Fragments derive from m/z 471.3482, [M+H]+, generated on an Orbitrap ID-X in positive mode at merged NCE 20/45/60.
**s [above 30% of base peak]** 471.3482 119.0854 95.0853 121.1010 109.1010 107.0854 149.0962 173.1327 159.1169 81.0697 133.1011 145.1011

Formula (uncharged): C30H46O4. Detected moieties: carboxylic acid, ketone, alcohol. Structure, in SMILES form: CC1CCC2(C)CCC3(C)C(=CC(=O)C4C5(C)CCC(O)C(C)(C(=O)O)C5CCC43C)C2C1C. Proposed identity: 11-Keto-beta-boswellic acid. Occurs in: Boswellia serrata, Boswellia sacra and 1 more.
